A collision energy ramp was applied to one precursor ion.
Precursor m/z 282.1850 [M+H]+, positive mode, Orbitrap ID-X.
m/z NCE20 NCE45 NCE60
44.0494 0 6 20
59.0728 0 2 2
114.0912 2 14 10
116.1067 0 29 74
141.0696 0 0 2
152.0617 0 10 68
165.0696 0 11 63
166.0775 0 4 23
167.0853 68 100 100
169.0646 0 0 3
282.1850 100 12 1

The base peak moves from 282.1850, C19H24NO+, at the lowest energy to 167.0853, C13H11+, at the highest.
1. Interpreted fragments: 167.0853 C13H11+, 166.0775 C13H10+, 165.0696 C13H9+, 116.1067 C6H14NO+, 114.0912 C6H12NO+, 44.0494 C2H6N+
2. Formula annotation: C19H23NO
3. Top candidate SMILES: C1CN(C)CCC1OC(c1ccccc1)c1ccccc1
4. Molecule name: diphenylpyraline
